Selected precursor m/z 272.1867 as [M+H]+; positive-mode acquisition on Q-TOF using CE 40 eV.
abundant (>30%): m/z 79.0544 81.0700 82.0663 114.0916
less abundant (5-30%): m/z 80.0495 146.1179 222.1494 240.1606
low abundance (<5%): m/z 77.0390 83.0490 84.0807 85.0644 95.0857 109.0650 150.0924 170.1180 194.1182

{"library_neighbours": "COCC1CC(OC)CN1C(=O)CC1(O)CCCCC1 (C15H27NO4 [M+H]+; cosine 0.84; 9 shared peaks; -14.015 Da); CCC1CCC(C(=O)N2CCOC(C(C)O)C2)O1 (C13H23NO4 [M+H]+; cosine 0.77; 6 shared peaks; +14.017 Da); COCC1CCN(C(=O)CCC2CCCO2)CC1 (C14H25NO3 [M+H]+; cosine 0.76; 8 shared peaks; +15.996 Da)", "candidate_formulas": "C15H21N5 (-1.0 ppm), C14H25NO4 (+3.9 ppm), C12H22FN5O (-5.2 ppm), C9H23F2N5O2 (-9.4 ppm); 7 CHNOPSFCl formulas within 10 ppm", "formula": "C14H25NO4", "fragments": "146.1179 C7H16NO2+, 114.0916 C6H12NO+, 82.0663 C5H8N+, 81.0700 C6H9+, 79.0544 C6H7+", "smiles": "C1C(OC)CC(COC)N1C(=O)C1CCC(O)CC1", "name": "4-[(2S,4S)-4-methoxy-2-(methoxymethyl)pyrrolidine-1-carbonyl]cyclohexan-1-ol"}
